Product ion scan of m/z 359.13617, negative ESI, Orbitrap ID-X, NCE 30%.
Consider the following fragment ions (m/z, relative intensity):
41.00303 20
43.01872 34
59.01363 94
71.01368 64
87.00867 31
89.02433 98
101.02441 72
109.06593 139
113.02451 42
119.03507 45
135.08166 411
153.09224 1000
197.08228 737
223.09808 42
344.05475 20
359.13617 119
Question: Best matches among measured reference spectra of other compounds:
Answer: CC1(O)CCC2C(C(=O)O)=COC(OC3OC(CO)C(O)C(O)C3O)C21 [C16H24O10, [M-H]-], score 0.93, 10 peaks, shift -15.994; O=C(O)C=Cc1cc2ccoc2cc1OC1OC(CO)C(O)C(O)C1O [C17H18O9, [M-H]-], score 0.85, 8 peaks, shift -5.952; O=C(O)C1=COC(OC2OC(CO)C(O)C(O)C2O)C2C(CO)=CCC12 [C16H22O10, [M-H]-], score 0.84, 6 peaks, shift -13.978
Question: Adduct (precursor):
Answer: [M-H]-
Question: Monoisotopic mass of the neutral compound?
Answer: 360.1420
Question: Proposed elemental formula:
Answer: C16H24O9
Question: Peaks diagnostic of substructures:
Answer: 113.02451 = hexuronic-acid or hexose ring fragment; 59.01363 = acetate or sugar cross-ring ion
Question: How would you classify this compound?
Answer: Lipids and lipid-like molecules > Prenol lipids > Terpene glycosides
Question: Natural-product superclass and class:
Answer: Terpenoids > Monoterpenoids
Question: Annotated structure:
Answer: CC1CCC2C(C(=O)O)=COC(OC3OC(CO)C(O)C(O)C3O)C12
Question: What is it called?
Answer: 8-Epideoxyloganic acid
Question: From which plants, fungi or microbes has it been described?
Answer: Argylia radiata, Nepeta cataria, Pedicularis verticillata, Pedicularis kansuensis and others
